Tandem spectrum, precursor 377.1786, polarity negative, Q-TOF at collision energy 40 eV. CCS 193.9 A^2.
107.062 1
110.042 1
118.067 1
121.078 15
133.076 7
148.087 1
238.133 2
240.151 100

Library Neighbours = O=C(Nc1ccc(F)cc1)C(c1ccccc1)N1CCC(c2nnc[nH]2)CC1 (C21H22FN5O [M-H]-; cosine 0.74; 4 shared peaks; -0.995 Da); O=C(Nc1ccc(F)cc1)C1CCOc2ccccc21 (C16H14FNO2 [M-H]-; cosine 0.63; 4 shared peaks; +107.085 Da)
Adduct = [M-H]-
Formula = C22H23FN4O
Precursor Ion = C22H22FN4O-
Fragments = 240.151 C15H18N3-; 133.076 C8H9N2-; 121.078 C7H9N2-
Rdbe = 13
Smiles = O=C(Nc1ccc(F)cc1)C(c1ccccc1)N1CCC(c2ccn[nH]2)CC1
Name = N-(4-fluorophenyl)-2-phenyl-2-[4-(1H-pyrazol-5-yl)piperidin-1-yl]acetamide
